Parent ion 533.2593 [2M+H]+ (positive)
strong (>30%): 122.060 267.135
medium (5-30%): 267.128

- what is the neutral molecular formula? C13H18N2O4
- Fragment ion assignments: 267.135 C13H19N2O4+; 122.060 C7H8NO+
- Which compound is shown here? 2-[4-(1,5-dimethyl-1H-pyrrole-2-carbonyl)morpholin-3-yl]acetic acid
- Proposed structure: c1(C)ccc(C(=O)N2CCOCC2CC(=O)O)n1C
- MS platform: Bruker timsTOF Pro 2
- CE: 40 eV
- Collision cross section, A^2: 213.4
